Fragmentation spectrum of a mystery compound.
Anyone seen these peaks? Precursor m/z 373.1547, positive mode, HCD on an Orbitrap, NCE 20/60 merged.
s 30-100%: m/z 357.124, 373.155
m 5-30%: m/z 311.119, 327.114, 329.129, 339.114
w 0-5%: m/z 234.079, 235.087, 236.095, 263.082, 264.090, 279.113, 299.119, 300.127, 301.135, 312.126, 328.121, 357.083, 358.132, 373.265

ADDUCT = [M+H]+
FORMULA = C23H20N2O3
RDBE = 15
CLASS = Benzene and substituted derivatives / Diphenylethers
GROUPS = methoxy, aniline nitrogen, benzene ring, pyridine
SMILES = COc1cc2nccc(Nc3cccc(Oc4ccccc4)c3)c2cc1OC
